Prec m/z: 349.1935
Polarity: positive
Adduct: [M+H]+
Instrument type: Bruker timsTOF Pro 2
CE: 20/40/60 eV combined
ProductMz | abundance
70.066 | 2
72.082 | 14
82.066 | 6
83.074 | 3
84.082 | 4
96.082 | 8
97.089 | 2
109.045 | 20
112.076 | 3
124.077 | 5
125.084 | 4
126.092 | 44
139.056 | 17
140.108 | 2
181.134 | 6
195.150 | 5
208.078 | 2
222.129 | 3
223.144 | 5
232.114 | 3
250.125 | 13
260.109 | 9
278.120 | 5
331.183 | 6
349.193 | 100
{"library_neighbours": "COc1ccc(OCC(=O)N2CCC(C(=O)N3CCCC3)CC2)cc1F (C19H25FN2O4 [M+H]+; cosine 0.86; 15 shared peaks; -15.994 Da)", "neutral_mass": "348.1849", "candidate_formulas": "C19H25FN2O3 (+3.7 ppm), C9H23F3N8O3 (+4.9 ppm), C15H24N8S (+5.1 ppm), C16H29FN2O3S (-5.9 ppm), C22H24N2O2 (+7.0 ppm); 42 CHNOPSFCl formulas within 10 ppm", "formula": "C19H25FN2O3", "neutral_losses": "H2O (water) to 331.183", "smiles": "Cc1ccc(F)cc1OCC(=O)N1CCC(C(=O)N2CCCC2)CC1"}
